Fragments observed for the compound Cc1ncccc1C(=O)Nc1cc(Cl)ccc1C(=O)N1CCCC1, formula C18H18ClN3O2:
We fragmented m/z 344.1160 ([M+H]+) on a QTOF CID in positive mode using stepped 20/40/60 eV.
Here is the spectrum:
mz:344.116 ab:2
mz:273.043 ab:100
mz:255.032 ab:2
mz:245.048 ab:4
mz:232.016 ab:23
mz:220.064 ab:4
mz:210.079 ab:9
mz:209.071 ab:8
mz:192.069 ab:3
mz:182.084 ab:2
mz:179.985 ab:7
mz:154.006 ab:7
mz:123.995 ab:2
mz:120.045 ab:29
mz:92.050 ab:33
mz:72.081 ab:18
CCS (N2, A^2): 188.3
